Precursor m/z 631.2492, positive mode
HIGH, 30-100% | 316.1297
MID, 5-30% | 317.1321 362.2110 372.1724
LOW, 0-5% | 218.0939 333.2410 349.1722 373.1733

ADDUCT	[2M+H]+
FORMULA	C16H17N3O4
FRAGMENTS	316.1297 C16H18N3O4+
SMILES	O=C1OCCCN1c1ccc(-c2noc(C3CCCO3)n2)cc1
NAME	3-(4-{5-[(2S)-oxolan-2-yl]-1,2,4-oxadiazol-3-yl}phenyl)-1,3-oxazinan-2-one
INSTRUMENT	Bruker timsTOF Pro 2
COLLISION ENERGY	20 eV
CCS	247.8
